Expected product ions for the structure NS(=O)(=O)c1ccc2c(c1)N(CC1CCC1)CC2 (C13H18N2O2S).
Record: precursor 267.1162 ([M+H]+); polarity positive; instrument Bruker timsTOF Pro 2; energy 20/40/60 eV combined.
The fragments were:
strong (>30%): 118.065 [C8H8N+] 119.073 [C8H9N+] 199.054 [C8H11N2O2S+] 267.117 [C13H19N2O2S+]
medium (5-30%): 91.055 [C7H7+] 117.058 [C8H7N+] 182.027 [C8H8NO2S+]
weak (<5%): 116.050 [C8H6N+] 135.093 136.076 198.047 [C8H10N2O2S+]
